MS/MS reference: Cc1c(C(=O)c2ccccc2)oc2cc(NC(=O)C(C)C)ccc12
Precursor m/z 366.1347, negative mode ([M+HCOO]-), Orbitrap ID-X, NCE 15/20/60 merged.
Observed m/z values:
320.1291 [100%] = C20H18NO3- / 44.9977 [29%] / 250.0866 [14%] = C16H12NO2- / 61.9878 [8%]
